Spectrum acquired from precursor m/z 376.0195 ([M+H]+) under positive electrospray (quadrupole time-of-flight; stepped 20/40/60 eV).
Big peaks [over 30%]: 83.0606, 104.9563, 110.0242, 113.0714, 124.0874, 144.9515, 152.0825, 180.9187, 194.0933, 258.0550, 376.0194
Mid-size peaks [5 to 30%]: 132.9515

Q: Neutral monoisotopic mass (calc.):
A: 375.0114
Q: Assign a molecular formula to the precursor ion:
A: C13H15ClN3O4S2+
Q: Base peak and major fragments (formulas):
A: 258.0550 C9H12N3O4S+; 194.0933 C9H12N3O2+; 180.9187 C4H2ClO2S2+; 110.0242 C5H4NO2+; 83.0606 C4H7N2+
Q: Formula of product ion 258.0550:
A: C9H12N3O4S+
Q: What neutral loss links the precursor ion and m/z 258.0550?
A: C4H3ClS
Q: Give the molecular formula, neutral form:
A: C13H14ClN3O4S2
Q: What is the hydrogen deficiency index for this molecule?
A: 8
Q: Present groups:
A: amide, sulfonamide, piperazine, thiophene, aryl chloride
Q: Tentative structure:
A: O=C(c1cc(C)on1)N1CCN(S(=O)(=O)c2ccc(Cl)s2)CC1
